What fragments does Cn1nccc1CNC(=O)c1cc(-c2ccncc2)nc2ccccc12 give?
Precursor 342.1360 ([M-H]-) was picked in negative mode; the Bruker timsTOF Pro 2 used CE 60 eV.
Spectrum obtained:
81.0458 / 3; 103.0298 / 8
204.0694 / 100; 205.0771 / 41
